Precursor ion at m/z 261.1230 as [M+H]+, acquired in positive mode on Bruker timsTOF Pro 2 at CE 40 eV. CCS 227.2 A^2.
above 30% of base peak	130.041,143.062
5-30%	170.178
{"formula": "C14H16N2O3", "fragments": "143.062 C9H7N2+", "smiles": "O=C(c1cccc(C#N)c1)N1CC(OC)CC1CO"}
